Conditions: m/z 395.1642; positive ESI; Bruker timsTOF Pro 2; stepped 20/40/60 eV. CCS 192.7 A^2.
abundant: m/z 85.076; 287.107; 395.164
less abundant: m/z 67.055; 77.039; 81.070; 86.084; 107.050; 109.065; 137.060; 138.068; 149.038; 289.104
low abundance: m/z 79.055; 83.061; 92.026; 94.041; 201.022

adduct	[M+H]+
neutral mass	394.1562
formula	C19H26N2O5S
precursor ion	C19H27N2O5S+
smiles	COc1ccc(OC)c(S(=O)(=O)N2CCN(C(=O)CC3C=CCC3)CC2)c1
